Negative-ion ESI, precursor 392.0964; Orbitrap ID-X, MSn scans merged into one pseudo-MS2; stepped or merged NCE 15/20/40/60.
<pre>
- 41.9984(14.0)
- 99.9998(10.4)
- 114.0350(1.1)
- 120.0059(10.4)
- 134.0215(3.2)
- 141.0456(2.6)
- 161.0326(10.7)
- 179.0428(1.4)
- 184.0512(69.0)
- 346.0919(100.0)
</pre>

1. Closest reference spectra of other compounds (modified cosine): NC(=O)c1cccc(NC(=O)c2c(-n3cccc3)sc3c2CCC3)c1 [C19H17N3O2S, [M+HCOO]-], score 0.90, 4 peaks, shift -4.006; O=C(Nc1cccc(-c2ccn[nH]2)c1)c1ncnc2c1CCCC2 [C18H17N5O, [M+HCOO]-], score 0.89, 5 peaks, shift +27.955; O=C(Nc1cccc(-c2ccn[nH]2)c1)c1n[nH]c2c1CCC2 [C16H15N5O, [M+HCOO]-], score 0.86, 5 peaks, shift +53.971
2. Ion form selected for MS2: [M+HCOO]-
3. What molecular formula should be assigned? C16H12F3N5O
4. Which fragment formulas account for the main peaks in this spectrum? 346.0919 C16H11F3N5O-, 184.0512 C10H6N3O-, 161.0326 C6H4F3N2-, 41.9984 CNO-
5. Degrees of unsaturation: 12
6. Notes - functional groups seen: amide; benzene ring; pyrazole; pyrimidine; trifluoromethyl
7. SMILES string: Cc1nc(C(=O)Nc2cccc(-c3ccn[nH]3)c2)cc(C(F)(F)F)n1
